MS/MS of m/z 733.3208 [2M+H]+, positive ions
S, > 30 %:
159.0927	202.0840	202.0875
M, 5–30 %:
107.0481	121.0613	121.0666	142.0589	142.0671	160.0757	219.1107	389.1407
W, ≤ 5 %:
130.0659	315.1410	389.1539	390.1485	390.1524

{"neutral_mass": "366.1580", "formula": "C21H22N2O4", "precursor_ion": "C42H45N4O8+", "diagnostic_ions": "159.0927 = tryptophan immonium, 130.0659 = indolylmethyl (quinolinium)", "smiles": "COC(=O)C(Cc1c[nH]c2ccccc12)NC(=O)CCc1ccccc1O", "instrument": "Bruker timsTOF Pro 2", "collision_energy": "60 eV", "ccs": "264.5"}
